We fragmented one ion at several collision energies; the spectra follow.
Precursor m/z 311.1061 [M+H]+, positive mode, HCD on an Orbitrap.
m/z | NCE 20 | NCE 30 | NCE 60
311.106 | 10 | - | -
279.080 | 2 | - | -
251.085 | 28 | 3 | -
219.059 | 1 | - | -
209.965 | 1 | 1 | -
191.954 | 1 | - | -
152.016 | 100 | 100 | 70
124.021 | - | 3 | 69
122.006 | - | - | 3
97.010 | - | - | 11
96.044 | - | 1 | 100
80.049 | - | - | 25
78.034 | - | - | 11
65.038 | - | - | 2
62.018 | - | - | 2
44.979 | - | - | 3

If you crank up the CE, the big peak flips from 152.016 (C7H6NOS+) to 96.044 (C5H6NO+).
formula	C14H18N2O4S
smiles	COC(=O)C1CC(OC)CN1C(=O)c1cccnc1SC
